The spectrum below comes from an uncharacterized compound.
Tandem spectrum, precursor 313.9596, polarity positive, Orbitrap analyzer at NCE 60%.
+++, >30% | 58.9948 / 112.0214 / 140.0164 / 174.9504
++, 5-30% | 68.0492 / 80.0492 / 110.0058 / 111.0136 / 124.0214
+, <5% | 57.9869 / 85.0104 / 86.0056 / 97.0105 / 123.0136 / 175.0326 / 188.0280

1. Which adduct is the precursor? [M+H]+
2. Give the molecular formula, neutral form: C10H8BrN3O2S
3. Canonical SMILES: Brc1cnc(OC2(c3nccs3)COC2)nc1
